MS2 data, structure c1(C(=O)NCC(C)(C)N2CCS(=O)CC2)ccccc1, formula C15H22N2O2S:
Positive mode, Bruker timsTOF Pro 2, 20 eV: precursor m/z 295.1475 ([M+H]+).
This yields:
abundant [> 30 %]:
176.108 [C11H14NO+],295.148 [C15H23N2O2S+]
less abundant [5–30 %]:
105.034 [C7H5O+],120.048 [C4H10NOS+]
